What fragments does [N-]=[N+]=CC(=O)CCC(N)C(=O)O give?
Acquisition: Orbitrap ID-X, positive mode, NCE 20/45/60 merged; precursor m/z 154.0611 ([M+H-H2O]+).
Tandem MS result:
Peak m/z	relative abundance	label
53.038	13	C4H5+
54.034	11	C3H4N+
55.018	4	C3H3O+
70.065	4	C4H8N+
80.049	8	C5H6N+
126.066	10	C5H8N3O+
154.061	100	C6H8N3O2+
